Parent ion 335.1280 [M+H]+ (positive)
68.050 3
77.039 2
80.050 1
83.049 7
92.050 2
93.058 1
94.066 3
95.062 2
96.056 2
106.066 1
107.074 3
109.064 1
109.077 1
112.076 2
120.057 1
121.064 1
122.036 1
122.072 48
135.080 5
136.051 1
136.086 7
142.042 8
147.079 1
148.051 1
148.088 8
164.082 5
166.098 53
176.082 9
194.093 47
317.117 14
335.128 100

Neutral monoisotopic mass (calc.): 334.1197. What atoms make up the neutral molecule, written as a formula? C16H19ClN4O2. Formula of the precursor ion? C16H20ClN4O2+. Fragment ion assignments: 317.117 C16H18ClN4O+; 194.093 C9H12N3O2+; 176.082 C9H10N3O+; 166.098 C8H12N3O+; 148.088 C8H10N3+; 142.042 C7H9ClN+; 122.072 C6H8N3+; 83.049 C5H7O+. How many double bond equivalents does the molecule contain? 9. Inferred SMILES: c1c(NC(=O)Cc2nnc(C3CCOCC3)[nH]2)ccc(C)c1Cl. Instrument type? Bruker timsTOF Pro 2. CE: stepped 20/40/60 eV. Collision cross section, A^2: 188.6.
